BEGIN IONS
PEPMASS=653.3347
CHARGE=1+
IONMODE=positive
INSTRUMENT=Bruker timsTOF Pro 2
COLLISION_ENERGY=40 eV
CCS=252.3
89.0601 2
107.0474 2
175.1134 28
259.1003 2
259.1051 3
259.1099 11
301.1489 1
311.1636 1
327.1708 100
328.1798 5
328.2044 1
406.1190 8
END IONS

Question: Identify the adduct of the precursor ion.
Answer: [2M+H]+
Question: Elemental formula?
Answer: C19H22N2O3
Question: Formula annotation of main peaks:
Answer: 327.1708 C19H23N2O3+; 175.1134 C12H15O+
Question: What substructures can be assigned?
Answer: amide; benzene ring; pyridine
Question: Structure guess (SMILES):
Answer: Cc1cc(=O)c(C(=O)NCc2cccc(OC3CCCC3)c2)c[nH]1
